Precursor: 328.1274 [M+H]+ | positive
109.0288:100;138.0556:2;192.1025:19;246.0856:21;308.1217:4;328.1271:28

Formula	C15H16F3N3O2
Smiles	Cc1ccoc1C(=O)N1CCC(n2ccc(C(F)(F)F)n2)CC1
Instrument	Bruker timsTOF Pro 2
Collision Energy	20/40/60 eV combined
Ccs	163.5
